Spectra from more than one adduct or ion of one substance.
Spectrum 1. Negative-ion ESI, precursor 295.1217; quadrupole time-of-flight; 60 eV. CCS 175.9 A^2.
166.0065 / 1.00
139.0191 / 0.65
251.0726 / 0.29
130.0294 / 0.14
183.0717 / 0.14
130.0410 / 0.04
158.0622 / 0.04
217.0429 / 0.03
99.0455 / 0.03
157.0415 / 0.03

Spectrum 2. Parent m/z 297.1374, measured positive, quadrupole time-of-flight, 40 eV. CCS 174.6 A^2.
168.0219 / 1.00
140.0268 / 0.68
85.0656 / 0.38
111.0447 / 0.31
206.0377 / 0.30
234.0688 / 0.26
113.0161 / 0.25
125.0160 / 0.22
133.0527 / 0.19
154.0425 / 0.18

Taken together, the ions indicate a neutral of 296.1290 from 295.1217 as [M-H]-, 296.1301 from 297.1374 as [M+H]+.
Deduce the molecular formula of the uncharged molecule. C15H21ClN2O2. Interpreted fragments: from the [M+H]+ precursor, 206.0377 C11H9ClNO+; 168.0219 C8H7ClNO+; 140.0268 C7H7ClN+; 111.0447 C6H7O2+; 85.0656 C5H9O+. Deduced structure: CN(C)Cc1cc(NC(=O)C2CCCOC2)ccc1Cl.
